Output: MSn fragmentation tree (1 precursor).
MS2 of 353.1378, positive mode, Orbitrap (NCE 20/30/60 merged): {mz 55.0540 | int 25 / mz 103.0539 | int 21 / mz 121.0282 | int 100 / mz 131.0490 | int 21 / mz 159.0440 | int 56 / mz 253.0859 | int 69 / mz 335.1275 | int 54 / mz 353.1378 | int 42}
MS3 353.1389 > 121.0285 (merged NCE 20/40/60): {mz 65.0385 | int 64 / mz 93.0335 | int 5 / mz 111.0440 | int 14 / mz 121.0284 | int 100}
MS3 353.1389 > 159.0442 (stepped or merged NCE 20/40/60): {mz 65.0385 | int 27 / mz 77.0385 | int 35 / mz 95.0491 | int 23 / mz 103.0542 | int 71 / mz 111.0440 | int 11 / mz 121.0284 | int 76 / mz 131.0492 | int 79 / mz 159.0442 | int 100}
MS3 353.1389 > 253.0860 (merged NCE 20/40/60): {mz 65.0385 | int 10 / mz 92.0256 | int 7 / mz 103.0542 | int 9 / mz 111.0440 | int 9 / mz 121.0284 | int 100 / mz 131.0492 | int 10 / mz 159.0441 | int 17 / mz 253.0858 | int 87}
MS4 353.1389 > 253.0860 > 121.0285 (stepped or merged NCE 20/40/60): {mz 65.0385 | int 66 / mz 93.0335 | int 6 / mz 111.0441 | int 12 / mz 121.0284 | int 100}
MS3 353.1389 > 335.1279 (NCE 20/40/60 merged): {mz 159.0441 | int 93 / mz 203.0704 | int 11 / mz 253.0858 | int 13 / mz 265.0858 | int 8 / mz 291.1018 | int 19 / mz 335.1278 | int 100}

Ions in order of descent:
C21H21O5+ -(C14H16O3)-> C7H5O2+
C21H21O5+ -(C11H14O3)-> C10H7O2+
C21H21O5+ -(C5H8O2)-> C16H13O3+ -(C9H8O)-> C7H5O2+
C21H21O5+ -(H2O)-> C21H19O4+
{"adduct": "[M+H]+", "formula": "C21H20O5", "smiles": "C#CCOc1ccc(C(=O)c2ccc(OCCCCC(=O)O)cc2)cc1"}
